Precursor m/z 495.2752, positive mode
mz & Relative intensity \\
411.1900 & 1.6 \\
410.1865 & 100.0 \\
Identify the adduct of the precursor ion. [M+H]+
What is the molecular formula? C31H34N4O2
Which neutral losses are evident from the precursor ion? C5H11N (piperidine) to 410.1865
Total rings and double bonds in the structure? 17
Enter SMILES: CCN(C)C(=O)c1ccc2c(C(=Nc3ccc(CN4CCCCC4)cc3)c3ccccc3)c(O)[nH]c2c1
MS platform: Orbitrap ID-X
Energy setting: 20% (normalized)
